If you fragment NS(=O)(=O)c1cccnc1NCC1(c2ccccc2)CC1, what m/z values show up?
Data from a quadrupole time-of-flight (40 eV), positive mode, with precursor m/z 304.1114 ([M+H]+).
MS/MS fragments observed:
peak_mz	I(rel)
91.0551	100
93.0457	37
103.0549	35
116.0631	21
129.0705	24
131.0862	50
157.0075	16
167.0737	15
168.0789	9
181.0783	20
193.0768	30
194.0847	40
195.0919	20
207.0927	35
208.1001	34
223.1239	10
CCS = 164.2
